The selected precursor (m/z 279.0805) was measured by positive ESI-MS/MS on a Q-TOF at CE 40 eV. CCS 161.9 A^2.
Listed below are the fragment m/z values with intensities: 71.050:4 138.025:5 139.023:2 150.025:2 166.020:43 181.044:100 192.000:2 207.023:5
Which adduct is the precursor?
[M+H]+
Deduce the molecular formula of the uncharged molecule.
C13H14N2O3S
Deduced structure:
c1(OC)ccc2nc(NC(=O)C3CCCO3)sc2c1
